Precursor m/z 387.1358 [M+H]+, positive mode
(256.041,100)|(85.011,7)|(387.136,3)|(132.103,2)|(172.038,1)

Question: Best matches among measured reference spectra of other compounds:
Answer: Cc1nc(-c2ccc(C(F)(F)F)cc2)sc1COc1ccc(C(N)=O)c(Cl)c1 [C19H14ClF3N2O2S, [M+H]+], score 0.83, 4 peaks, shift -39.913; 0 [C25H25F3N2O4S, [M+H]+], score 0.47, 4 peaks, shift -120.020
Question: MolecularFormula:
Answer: C18H21F3N2O2S
Question: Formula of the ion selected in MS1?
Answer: C18H22F3N2O2S+
Question: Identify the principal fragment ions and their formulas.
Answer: 256.041 C12H9F3NS+
Question: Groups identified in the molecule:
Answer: alcohol; methoxy; tertiary amine; benzene ring; pyrrolidine; thiazole; trifluoromethyl
Question: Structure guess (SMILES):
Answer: COC1CC(CO)N(Cc2sc(-c3ccc(C(F)(F)F)cc3)nc2C)C1
Question: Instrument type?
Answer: Bruker timsTOF Pro 2
Question: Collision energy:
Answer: stepped 20/40/60 eV
Question: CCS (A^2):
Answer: 192.9
